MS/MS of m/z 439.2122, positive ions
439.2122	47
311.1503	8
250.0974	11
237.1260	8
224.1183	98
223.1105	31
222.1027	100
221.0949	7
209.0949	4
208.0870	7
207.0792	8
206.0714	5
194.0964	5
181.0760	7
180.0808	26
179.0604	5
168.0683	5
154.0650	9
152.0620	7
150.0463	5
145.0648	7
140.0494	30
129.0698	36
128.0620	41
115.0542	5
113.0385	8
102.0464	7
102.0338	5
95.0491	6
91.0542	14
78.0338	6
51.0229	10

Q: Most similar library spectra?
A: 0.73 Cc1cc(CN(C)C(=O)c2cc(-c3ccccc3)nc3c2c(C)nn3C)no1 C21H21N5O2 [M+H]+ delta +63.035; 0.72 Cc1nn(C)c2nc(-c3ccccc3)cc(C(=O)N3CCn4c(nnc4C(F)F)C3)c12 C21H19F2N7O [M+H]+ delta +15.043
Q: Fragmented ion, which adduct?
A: [M+H]+
Q: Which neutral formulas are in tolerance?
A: C27H26N4O2 (-1.5 ppm), C14H31ClN10O2S (+2.0 ppm), C27H31FO2S (+4.7 ppm); 73 CHNOPSFCl formulas within 5 ppm
Q: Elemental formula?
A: C27H26N4O2
Q: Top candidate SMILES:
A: Cc1nn(C)c2nc(-c3ccccc3)cc(C(=O)N3CCOC4(CCc5ccccc54)C3)c12
Q: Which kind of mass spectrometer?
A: Orbitrap ID-X, MSn scans merged into one pseudo-MS2
Q: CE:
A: merged NCE 20/40/60
